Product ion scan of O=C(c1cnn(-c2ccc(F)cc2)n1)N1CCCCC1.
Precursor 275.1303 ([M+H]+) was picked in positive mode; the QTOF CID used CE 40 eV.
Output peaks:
Abundant [> 30 %] at m/z 190.0419 [C9H5FN3O+].
Less abundant [5–30 %] at m/z 107.0300 134.0410 135.0365.
Low abundance [≤ 5 %] at m/z 83.0294.
CCS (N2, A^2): 161.8
